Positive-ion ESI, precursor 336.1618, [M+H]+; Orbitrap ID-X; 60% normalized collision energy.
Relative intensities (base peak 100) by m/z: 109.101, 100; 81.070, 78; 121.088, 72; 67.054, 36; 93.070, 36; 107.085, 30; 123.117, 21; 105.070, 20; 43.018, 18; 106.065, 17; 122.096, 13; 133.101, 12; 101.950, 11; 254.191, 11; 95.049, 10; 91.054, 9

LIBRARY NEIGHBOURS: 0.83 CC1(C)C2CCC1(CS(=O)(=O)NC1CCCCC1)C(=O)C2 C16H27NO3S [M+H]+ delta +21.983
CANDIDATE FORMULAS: C13H25F4NO2S (+0.9 ppm), C18H25NO3S (-3.0 ppm), C9H24F2N5O4P (+3.4 ppm), C8H20F3N7O4 (+4.9 ppm); 21 CHNOPSFCl formulas within 5 ppm
FORMULA: C18H25NO3S
FRAGMENTS: 123.117 C9H15+, 121.088 C8H11N+, 109.101 C8H13+, 107.085 C8H11+, 105.070 C8H9+, 93.070 C7H9+, 81.070 C6H9+, 67.054 C5H7+
SMILES: Cc1ccc(NS(=O)(=O)CC23CCC(CC2=O)C3(C)C)cc1C
